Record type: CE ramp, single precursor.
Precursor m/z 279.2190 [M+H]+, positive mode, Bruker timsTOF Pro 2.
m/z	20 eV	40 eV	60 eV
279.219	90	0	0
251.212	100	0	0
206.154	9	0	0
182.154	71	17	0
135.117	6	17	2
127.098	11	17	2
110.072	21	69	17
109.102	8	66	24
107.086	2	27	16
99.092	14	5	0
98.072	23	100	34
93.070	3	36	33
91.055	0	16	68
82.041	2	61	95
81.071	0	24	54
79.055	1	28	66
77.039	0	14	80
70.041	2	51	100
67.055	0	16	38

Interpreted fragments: 182.154 C11H20NO+, 135.117 C10H15+, 127.098 C5H11N4+, 110.072 C5H8N3+, 109.102 C8H13+, 107.086 C8H11+, 98.072 C4H8N3+, 93.070 C7H9+. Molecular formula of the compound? C15H26N4O. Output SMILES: CCn1nncc1CNC1CCC2(CCOCC2)CC1.
